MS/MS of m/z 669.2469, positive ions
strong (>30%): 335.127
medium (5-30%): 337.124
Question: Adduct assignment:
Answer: [2M+H]+
Question: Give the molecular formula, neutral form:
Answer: C16H19ClN4O2
Question: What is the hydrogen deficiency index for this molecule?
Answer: 9
Question: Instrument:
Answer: Bruker timsTOF Pro 2
Question: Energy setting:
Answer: 20 eV
Question: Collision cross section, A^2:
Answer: 250.1
